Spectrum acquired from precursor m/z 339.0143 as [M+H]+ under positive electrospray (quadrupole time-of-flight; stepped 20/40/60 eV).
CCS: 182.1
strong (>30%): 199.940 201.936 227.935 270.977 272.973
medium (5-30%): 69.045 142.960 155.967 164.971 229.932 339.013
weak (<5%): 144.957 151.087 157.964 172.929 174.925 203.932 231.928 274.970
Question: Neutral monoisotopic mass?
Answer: 338.0063
Question: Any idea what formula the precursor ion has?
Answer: C13H12ClN4OS2+
Question: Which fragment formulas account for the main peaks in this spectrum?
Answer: 270.977 C10H8ClN2OS2+, 227.935 C8H3ClNOS2+, 199.940 C7H3ClNS2+
Question: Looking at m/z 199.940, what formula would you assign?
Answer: C7H3ClNS2+
Question: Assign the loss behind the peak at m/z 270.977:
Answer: C3H4N2
Question: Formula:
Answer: C13H11ClN4OS2
Question: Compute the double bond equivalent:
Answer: 10
Question: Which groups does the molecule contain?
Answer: amide, thiophene, imidazole, thiazole, aryl chloride
Question: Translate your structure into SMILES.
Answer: O=C(NCCn1ccnc1)c1cnc(-c2ccc(Cl)s2)s1
